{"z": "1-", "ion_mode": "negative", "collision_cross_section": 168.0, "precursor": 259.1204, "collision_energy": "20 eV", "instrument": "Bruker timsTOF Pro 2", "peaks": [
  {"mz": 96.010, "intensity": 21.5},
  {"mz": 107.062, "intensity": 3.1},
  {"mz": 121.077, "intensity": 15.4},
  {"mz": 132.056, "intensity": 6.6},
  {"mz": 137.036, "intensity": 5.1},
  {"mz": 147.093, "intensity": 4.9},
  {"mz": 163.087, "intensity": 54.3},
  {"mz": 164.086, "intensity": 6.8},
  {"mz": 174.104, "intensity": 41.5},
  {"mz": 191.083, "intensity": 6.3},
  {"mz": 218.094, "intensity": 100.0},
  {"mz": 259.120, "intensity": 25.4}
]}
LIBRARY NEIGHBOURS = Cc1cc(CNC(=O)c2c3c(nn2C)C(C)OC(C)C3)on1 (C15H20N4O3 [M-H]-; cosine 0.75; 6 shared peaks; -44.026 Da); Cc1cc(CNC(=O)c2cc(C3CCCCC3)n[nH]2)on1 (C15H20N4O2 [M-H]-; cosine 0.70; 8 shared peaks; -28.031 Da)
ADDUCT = [M-H]-
CANDIDATE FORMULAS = C13H16N4O2 (+1.3 ppm), C13H24OS2 (+3.1 ppm), C11H21N2O3P (-5.0 ppm), C8H16F4N4O (+6.4 ppm); 11 CHNOPSFCl formulas within 10 ppm
FORMULA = C13H16N4O2
FRAGMENTS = 218.094 C11H12N3O2-; 163.087 C9H11N2O-; 137.036 C6H5N2O2-; 132.056 C7H6N3-; 121.077 C7H9N2-
NEUTRAL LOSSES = C2H3N (acetonitrile) to 218.094
RDBE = 8
SMILES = Cc1cc(CNC(=O)c2cc(C3CC3)n(C)n2)on1
